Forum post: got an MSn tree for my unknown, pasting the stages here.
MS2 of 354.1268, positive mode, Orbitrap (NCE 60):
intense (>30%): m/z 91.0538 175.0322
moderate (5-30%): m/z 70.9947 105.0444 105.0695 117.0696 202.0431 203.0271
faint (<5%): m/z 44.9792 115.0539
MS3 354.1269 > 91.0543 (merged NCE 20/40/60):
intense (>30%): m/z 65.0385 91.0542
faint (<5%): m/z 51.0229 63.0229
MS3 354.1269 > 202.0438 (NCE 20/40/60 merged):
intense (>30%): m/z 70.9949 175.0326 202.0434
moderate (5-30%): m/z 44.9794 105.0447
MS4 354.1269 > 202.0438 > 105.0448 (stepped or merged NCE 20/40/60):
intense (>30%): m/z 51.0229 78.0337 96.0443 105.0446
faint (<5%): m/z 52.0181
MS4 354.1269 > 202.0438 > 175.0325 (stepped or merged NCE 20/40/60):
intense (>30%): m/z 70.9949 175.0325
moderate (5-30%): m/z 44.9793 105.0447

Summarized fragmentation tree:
C19H20N3O2S+ -(C12H13N3O2S)-> C7H7+
C19H20N3O2S+ -(C9H12O2)-> C10H8N3S+ -(CHN)-> C9H7N2S+
ADDUCT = [M+H]+
FORMULA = C19H19N3O2S
SMILES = O=C(Cc1csc(-c2ccccn2)n1)NC(CO)Cc1ccccc1
